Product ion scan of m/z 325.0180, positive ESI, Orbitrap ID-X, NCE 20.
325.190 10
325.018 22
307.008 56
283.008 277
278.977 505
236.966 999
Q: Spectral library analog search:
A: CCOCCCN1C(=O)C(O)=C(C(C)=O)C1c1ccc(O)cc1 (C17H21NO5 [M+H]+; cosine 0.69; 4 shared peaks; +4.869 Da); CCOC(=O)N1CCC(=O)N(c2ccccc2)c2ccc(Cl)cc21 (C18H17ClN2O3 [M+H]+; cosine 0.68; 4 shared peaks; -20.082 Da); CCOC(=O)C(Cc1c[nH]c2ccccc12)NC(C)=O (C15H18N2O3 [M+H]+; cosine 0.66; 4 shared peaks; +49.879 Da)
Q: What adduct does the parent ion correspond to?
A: [M+H]+
Q: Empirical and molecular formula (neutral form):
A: C13H13BrN2O3
Q: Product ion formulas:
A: 307.008 C13H12BrN2O2+; 283.008 C11H12BrN2O2+; 278.977 C11H8BrN2O2+; 236.966 C9H6BrN2O+
Q: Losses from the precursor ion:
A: H2O (water) to 307.008; C2H2O (ketene) to 283.008; C2H6O (ethanol) to 278.977
Q: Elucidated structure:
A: C(C)(=O)Nc1c(C(=O)OCC)[nH]c2ccc(Br)cc12
